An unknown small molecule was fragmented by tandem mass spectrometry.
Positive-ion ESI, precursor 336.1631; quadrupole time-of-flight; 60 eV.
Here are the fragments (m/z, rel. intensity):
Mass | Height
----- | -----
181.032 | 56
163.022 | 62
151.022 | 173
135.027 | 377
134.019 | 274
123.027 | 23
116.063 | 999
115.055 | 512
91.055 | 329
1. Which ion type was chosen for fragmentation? [M+H]+
2. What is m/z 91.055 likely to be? C7H7+
3. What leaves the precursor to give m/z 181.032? C9H17NO
4. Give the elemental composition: C18H25NO3S
5. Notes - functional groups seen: amide; sulfone; benzene ring
6. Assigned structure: CC1CCCC(C)C1NC(=O)C1CCS(=O)(=O)c2ccccc21
